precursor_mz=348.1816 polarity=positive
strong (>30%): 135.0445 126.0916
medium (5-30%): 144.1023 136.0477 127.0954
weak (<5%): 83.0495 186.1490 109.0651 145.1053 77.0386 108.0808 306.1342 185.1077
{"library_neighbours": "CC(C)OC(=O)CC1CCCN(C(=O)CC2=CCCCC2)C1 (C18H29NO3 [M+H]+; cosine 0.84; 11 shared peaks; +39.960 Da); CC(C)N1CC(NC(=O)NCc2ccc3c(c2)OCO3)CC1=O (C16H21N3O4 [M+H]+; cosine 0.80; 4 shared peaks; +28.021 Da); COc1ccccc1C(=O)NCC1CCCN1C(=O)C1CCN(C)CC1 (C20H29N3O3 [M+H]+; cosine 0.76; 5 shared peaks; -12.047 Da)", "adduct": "[M+H]+", "neutral_mass": "347.1733", "candidate_formulas": "C15H21F4N5 (+2.9 ppm), C19H25NO5 (+3.0 ppm), C17H22FN5O2 (-4.1 ppm), C9H24ClF2N9O (-4.9 ppm), C16H27ClFN3O2 (-9.4 ppm); 36 CHNOPSFCl formulas within 10 ppm", "formula": "C19H25NO5", "diagnostic_ions": "135.0445 = methylenedioxybenzyl or methoxybenzoyl", "smiles": "C1CC(CC(=O)OC(C)C)CN(C(=O)Cc2ccc3c(c2)OCO3)C1", "instrument": "Bruker timsTOF Pro 2", "collision_energy": "40 eV", "ccs": "182.1"}
